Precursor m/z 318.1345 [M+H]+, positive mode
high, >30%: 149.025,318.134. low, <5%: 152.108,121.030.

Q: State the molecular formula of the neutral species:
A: C17H19NO5
Q: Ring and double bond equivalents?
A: 9
Q: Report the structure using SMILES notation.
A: C1Oc2cccc(C(=O)N3CCC(C(=O)O)C4CCCC43)c2O1
Q: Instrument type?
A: Bruker timsTOF Pro 2
Q: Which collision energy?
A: stepped 20/40/60 eV
Q: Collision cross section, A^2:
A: 171.0
